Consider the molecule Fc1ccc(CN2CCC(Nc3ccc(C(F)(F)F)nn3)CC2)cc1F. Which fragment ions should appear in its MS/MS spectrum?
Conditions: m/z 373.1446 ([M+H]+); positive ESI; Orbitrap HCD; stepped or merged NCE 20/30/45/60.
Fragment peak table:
{"peaks": [[127.0352, 100.0, "C7H5F2+"], [210.1091, 29.5, "C12H14F2N+"], [373.1449, 13.7, "C17H18F5N4+"], [230.0903, 7.2, "C10H11F3N3+"], [84.0806, 2.3, "C5H10N+"], [202.0590, 2.0, "C8H7F3N3+"], [67.0540, 2.0, "C5H7+"]]}
